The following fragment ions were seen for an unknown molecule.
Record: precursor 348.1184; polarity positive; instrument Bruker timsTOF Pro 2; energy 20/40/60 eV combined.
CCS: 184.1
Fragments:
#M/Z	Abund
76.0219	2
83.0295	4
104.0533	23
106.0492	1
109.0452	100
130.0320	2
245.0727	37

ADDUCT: [M+H]+
NEUTRAL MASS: 347.1104
PRECURSOR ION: C17H19FN3O2S+
FORMULA: C17H18FN3O2S
SMILES: O=C(Nc1cccn(Cc2ccc(F)cc2)c1=O)N1CCSCC1
